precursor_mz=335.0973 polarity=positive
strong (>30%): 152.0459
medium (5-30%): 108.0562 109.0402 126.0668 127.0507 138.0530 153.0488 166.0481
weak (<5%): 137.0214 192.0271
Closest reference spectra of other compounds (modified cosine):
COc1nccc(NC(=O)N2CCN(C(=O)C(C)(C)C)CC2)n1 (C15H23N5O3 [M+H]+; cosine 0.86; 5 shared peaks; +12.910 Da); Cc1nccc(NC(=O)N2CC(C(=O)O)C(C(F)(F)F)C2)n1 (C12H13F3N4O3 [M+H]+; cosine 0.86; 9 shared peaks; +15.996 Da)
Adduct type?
[M+H]+
Deduce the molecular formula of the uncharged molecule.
C12H13F3N4O4
Elucidated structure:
COc1nccc(NC(=O)N2CC(C(=O)O)C(C(F)(F)F)C2)n1
Which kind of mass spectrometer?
Bruker timsTOF Pro 2
Collision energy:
40 eV
CCS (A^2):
173.7
